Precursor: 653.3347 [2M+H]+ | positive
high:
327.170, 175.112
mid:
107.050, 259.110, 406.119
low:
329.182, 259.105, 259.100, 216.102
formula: C19H22N2O3
precursor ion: C38H45N4O6+
groups: amide, benzene ring, pyridine
smiles: c1[nH]c(C)cc(=O)c1C(=O)NCc1cccc(OC2CCCC2)c1
name: N-{[3-(cyclopentyloxy)phenyl]methyl}-6-methyl-4-oxo-1,4-dihydropyridine-3-carboxamide
instrument: Bruker timsTOF Pro 2
collision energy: 20/40/60 eV combined
ccs: 252.3
